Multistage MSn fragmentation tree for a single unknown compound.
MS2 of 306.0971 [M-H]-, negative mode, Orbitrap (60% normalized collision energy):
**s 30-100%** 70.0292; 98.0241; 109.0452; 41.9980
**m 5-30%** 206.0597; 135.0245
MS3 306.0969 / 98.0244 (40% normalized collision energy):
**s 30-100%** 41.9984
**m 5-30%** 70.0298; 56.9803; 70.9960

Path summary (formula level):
C16H17FNO2S-, minus C12H13FS gives C4H4NO2-
FORMULA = C16H18FNO2S
SMILES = CC(O)(CNC(=O)Cc1ccc(F)cc1)Cc1ccsc1
